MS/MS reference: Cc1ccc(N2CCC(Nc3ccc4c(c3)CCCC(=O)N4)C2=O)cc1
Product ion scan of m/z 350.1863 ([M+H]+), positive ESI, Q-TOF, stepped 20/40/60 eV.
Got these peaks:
STRONG, >30% | 120.0818 [C8H10N+]; 121.0773 [C7H9N2+]; 147.0925 [C9H11N2+]; 176.0952 [C10H12N2O+]; 203.1185 [C12H15N2O+]; 350.1870 [C21H24N3O2+]
MEDIUM, 5-30% | 174.0923 [C11H12NO+]; 243.1137 [C14H15N2O2+]
CCS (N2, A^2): 196.6
